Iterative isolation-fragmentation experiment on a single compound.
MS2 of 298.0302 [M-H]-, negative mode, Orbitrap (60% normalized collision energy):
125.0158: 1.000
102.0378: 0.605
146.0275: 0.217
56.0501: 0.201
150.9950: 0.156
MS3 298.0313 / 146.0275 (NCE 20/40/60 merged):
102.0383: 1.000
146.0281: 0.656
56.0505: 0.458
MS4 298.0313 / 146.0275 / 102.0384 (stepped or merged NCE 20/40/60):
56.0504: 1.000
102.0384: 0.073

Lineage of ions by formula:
C13H13ClNO3S-, minus C8H5ClO gives C5H8NO2S-, minus CO2 gives C4H8NS-
Top-ranked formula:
C13H14ClNO3S
SMILES:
O=C(Cc1ccc(Cl)cc1)NC1(C(=O)O)CCSC1
